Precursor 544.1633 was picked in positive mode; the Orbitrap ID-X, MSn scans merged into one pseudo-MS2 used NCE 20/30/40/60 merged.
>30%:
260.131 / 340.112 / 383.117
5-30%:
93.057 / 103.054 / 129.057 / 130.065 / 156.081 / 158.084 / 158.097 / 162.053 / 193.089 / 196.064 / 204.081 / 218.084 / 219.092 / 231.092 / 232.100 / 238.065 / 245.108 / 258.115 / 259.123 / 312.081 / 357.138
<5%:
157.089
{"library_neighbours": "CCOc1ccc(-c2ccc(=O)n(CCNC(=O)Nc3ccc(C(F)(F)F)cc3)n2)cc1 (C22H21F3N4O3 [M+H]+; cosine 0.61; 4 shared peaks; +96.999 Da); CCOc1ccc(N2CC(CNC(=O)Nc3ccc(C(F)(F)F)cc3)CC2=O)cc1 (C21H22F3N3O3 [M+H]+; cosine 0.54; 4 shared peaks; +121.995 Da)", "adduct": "[M+H]+", "formula": "C26H24F3N5O3S", "fragments": "383.117 C19H19N4O3S+, 340.112 C18H18N3O2S+, 162.053 C7H7F3N+", "name": "PTUPB", "smiles": "NS(=O)(=O)c1ccc(-n2nc(CCCNC(=O)Nc3ccc(C(F)(F)F)cc3)cc2-c2ccccc2)cc1"}
